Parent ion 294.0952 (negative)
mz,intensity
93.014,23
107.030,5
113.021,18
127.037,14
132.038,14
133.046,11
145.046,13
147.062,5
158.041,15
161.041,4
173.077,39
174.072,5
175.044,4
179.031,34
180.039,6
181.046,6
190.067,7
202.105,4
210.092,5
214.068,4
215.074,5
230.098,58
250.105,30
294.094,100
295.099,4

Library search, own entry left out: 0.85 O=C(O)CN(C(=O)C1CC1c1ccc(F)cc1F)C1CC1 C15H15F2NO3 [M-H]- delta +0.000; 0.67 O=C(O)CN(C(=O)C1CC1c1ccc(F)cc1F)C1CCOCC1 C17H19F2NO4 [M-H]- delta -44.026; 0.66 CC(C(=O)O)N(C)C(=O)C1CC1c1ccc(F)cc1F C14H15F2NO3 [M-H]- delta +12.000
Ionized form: [M-H]-
Exact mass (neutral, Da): 295.1020
Candidate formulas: C10H21N3O3S2 (+0.1 ppm), C6H17F3N5O3P (+1.2 ppm), C15H15F2NO3 (+1.6 ppm), C12H20Cl2FN3 (+2.2 ppm), C9H18ClN5O4 (-7.6 ppm); 32 CHNOPSFCl formulas within 10 ppm
Chemical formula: C15H15F2NO3
Proper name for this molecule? 2-{N-cyclopropyl-1-[2-(2,5-difluorophenyl)cyclopropyl]formamido}acetic acid
Candidate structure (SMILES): O=C(O)CN(C(=O)C1CC1c1cc(F)ccc1F)C1CC1
Which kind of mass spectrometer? Bruker timsTOF Pro 2
Collision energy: 20/40/60 eV combined
CCS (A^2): 167.3
